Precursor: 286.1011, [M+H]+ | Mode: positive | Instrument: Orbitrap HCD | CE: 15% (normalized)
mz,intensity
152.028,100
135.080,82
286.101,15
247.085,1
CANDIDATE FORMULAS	C15H15N3OS (+0.8 ppm), C10H18F2NO4P (-1.1 ppm), C11H18ClF2NO3 (-1.8 ppm), C12H16FN3O2S (-3.2 ppm); 13 CHNOPSFCl formulas within 5 ppm
FORMULA	C15H15N3OS
FRAGMENTS	152.028 C6H6N3S+, 135.080 C9H11O+
SMILES	COc1ccc(C(C)Nc2ncnc3sccc23)cc1
